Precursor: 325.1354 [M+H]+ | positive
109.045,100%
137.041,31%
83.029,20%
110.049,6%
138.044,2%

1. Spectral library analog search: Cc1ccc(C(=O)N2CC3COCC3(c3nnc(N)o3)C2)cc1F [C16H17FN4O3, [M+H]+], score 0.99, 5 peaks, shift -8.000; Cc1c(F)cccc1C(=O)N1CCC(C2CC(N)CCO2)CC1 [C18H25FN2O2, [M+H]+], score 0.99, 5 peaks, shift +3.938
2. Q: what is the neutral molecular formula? C19H17FN2O2
3. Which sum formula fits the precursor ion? C19H18FN2O2+
4. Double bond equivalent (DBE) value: 12
5. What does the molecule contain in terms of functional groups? amide, lactam, benzene ring, pyrrolidine
6. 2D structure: O=C(c1ccc(CF)cc1)N1CCC2(C1)C(=O)Nc1ccccc12
7. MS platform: Bruker timsTOF Pro 2
8. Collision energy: 60 eV
9. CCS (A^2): 176.9
